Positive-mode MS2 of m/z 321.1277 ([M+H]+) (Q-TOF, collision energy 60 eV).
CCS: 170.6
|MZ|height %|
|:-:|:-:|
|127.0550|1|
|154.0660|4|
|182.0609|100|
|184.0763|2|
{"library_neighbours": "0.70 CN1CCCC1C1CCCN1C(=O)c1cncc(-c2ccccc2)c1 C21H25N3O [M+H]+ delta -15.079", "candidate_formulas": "C13H18F6O2 (-2.1 ppm), C16H20N2O3S (+3.0 ppm), C16H20F4S (-5.5 ppm), C10H23Cl2FN4O2 (+6.9 ppm), C18H21ClO3 (+7.8 ppm); 57 CHNOPSFCl formulas within 10 ppm", "formula": "C16H20N2O3S", "fragments": "182.0609 C12H8NO+, 154.0660 C11H8N+", "rdbe": "8", "smiles": "CC(C)NCc1cccnc1Oc1cccc(S(C)(=O)=O)c1"}
